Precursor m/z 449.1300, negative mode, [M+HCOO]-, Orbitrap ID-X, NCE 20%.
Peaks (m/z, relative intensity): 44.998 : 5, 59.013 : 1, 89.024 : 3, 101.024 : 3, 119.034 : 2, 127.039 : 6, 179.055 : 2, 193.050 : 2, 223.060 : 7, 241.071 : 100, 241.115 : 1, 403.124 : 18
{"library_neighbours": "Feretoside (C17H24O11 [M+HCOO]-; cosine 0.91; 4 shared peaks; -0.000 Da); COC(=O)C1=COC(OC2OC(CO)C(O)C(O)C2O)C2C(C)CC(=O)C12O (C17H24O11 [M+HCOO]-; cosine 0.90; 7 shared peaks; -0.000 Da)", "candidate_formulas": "C17H24O11 (-0.2 ppm), C13H29ClN4O4S2 (-0.2 ppm), C18H23ClF2N2O4 (+0.9 ppm), C16H22F2N4O4S (-2.9 ppm), C24H18F2N2O2 (-4.5 ppm); 80 CHNOPSFCl formulas within 5 ppm", "formula": "C17H24O11", "np_class": "Terpenoids > Monoterpenoids > Iridoids monoterpenoids", "smiles": "COC(=O)C1=COC(OC2OC(CO)C(O)C(O)C2O)C2C1C=CC2(O)CO", "name": "Gardenoside", "reported_from": "Gardenia jasminoides, Galium mollugo, Catunaregam nilotica, among others"}
